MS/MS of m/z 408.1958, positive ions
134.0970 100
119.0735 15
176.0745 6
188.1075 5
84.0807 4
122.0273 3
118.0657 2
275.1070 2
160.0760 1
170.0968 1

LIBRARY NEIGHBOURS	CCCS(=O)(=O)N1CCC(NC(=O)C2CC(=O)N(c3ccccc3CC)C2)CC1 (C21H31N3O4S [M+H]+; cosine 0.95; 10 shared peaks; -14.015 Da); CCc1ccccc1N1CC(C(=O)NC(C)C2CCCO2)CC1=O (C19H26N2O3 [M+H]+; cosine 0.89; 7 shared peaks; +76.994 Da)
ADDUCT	[M+H]+
NEUTRAL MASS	407.1879
FORMULA	C20H29N3O4S
DIAGNOSTIC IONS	84.0807 = tetrahydropyridinium (piperidine type)
GROUPS	amide, lactam, sulfonamide, benzene ring, piperidine
SMILES	CCc1ccccc1N1CC(C(=O)NC2CCN(S(=O)(=O)CC)CC2)CC1=O
INSTRUMENT	Bruker timsTOF Pro 2
COLLISION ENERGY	40 eV
CCS	190.7
